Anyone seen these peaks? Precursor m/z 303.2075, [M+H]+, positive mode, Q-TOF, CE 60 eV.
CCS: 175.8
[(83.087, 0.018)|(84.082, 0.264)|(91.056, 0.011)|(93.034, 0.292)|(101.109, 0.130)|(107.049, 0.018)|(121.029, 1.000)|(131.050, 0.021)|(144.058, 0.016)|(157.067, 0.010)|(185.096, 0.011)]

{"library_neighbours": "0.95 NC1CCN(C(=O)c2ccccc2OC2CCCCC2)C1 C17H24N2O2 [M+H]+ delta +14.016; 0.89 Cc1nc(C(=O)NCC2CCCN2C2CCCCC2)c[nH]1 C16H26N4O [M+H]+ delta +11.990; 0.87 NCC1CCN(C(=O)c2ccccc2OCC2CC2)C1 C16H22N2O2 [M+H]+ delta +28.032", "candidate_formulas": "C11H26N8S (+0.4 ppm), C18H26N2O2 (+2.6 ppm), C16H31O3P (-2.8 ppm), C11H23FN8O (+7.7 ppm); 11 CHNOPSFCl formulas within 10 ppm", "formula": "C18H26N2O2", "smiles": "NCC1CCN(C(=O)c2ccccc2OC2CCCCC2)C1"}
